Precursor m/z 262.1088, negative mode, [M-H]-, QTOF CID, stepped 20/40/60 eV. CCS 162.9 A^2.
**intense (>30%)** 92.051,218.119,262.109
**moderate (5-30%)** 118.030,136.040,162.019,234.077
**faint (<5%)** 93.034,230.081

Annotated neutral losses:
CO2 (carbon dioxide) to 218.119
Molecular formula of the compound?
C14H17NO4
Identify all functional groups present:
carboxylic acid, amide, methoxy, benzene ring
Propose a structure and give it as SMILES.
COC1(CC(=O)Nc2ccc(C(=O)O)cc2)CCC1
